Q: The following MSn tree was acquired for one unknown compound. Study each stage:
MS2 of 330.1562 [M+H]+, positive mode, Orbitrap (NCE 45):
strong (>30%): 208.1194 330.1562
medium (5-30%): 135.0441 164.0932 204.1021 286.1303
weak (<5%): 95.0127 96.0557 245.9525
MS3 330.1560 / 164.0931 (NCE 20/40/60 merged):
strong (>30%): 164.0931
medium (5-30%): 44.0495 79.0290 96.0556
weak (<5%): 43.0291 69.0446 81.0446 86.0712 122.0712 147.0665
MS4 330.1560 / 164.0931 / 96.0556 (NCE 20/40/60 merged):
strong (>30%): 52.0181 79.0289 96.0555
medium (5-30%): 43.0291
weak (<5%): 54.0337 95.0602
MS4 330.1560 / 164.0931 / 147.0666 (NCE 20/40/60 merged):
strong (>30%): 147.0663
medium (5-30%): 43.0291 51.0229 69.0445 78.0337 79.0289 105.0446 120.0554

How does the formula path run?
C16H20N5O3+, minus C9H10O3 gives C7H10N5+, minus H3N gives C7H7N4+
{"formula": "C16H19N5O3", "smiles": "Nc1nc(N2CCOCC2)nc(N)c1Cc1ccc2c(c1)OCO2"}
